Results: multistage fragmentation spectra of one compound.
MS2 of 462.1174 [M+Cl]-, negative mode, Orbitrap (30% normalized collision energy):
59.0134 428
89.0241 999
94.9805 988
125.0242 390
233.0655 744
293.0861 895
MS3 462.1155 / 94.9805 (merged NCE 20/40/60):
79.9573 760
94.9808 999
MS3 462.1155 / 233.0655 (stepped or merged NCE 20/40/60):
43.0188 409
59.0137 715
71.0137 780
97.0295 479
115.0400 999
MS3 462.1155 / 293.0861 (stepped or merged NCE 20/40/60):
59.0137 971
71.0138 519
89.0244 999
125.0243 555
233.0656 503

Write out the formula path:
C19H25ClNO10-, minus C10H12ClNO3 gives C9H13O7-
C19H25ClNO10-, minus C8H8ClNO gives C11H17O9-
formula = C19H25NO10
smiles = OCC1(O)COC(OCC2OC(Oc3c[nH]c4ccccc34)C(O)C(O)C2O)C1O
